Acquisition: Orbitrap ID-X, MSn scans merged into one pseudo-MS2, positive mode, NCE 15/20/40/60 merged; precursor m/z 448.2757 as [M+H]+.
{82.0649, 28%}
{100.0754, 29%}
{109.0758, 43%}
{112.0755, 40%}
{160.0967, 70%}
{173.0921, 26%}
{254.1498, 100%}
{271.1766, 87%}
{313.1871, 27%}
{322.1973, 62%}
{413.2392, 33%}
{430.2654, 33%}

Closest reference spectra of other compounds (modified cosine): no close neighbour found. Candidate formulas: C14H38ClN9O5 (0.0 ppm), C13H38N9O6P (+0.4 ppm), C19H37N5O7 (-2.0 ppm); 37 CHNOPSFCl formulas within 5 ppm. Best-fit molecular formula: C19H37N5O7. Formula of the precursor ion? C19H38N5O7+. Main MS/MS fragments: 271.1766 C12H23N4O3+; 254.1498 C12H20N3O3+; 160.0967 C7H14NO3+. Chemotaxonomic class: Carbohydrates and carbohydrate conjugates. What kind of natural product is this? Carbohydrates; Polyols; Amino cyclitols. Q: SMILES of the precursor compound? CNC1C(O)C(OC2C(N)CC(N)C(OC3OC(CN)=CCC3N)C2O)OCC1(C)O. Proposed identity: sisomicin.
